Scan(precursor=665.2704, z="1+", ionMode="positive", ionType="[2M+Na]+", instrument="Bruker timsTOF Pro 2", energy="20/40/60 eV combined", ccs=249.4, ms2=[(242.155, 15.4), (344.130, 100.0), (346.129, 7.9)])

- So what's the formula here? C17H23NO3S
- Give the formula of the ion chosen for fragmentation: C34H46N2NaO6S2+
- Count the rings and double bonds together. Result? 7
